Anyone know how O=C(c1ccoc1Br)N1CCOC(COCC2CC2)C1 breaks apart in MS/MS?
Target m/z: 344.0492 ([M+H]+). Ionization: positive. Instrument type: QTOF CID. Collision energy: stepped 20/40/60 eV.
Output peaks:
strong (>30%): 172.924 [C5H2BrO2+] 290.003 [C10H13BrNO4+]
medium (5-30%): 344.050 [C14H19BrNO4+] 130.913 271.992 [C10H11BrNO3+] 100.076 [C5H10NO+] 216.950 [C7H6BrO3+] 116.934 [C3H2Br+]
weak (<5%): 106.913
CCS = 164.7
